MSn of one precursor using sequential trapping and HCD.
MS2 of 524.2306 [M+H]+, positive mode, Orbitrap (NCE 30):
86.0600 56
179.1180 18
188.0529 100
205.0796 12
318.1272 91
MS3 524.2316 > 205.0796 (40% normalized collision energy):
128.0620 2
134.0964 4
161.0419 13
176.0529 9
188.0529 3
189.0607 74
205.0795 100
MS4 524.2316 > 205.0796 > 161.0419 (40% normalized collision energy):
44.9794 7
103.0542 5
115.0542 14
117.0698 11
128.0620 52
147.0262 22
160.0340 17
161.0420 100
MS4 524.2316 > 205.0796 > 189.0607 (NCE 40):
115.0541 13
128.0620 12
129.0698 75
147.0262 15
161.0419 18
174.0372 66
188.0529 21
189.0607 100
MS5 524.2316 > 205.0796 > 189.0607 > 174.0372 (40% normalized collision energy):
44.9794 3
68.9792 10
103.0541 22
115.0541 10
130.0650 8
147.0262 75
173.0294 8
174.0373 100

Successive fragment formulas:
C27H34N5O4S+ -(C16H21N3O4)-> C11H13N2S+ -(CH4N2)-> C10H9S+
C27H34N5O4S+ -(C16H21N3O4)-> C11H13N2S+ -(H2N)-> C11H11NS+ -(CH3)-> C10H8NS+
1. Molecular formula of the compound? C27H33N5O4S
2. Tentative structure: Cc1ncsc1-c1ccc(CNC(=O)C2CC(O)CN2C(=O)C(NC(=O)C2(C#N)CC2)C(C)(C)C)cc1
